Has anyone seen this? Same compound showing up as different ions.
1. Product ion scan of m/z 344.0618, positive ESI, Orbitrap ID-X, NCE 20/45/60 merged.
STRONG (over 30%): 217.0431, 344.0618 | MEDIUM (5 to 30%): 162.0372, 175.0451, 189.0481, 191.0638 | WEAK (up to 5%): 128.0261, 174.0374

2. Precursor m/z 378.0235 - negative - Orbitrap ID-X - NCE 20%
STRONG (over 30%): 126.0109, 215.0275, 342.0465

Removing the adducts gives 343.0545 from 344.0618 as [M+H]+; 343.0541 from 378.0235 as [M+Cl]-.
What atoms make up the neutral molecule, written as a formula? C17H14ClN3OS. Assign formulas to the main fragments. from the [M+Cl]- precursor, 342.0465 C17H13ClN3OS-. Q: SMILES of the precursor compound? O=C(NCc1ccnc(-c2cccs2)c1)Nc1ccccc1Cl.
